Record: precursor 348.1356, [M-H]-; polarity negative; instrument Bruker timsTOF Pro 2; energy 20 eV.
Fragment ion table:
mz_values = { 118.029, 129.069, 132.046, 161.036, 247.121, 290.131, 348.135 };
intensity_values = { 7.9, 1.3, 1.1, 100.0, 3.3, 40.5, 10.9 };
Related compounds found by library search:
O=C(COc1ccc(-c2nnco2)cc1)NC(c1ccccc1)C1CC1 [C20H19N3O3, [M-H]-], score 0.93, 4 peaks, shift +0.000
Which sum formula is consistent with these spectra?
C20H19N3O3
What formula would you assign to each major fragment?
290.131 C18H16N3O-, 161.036 C8H5N2O2-, 118.029 C7H4NO-
In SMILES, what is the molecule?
C(=O)(COc1cccc(-c2nnco2)c1)NC(c1ccccc1)C1CC1
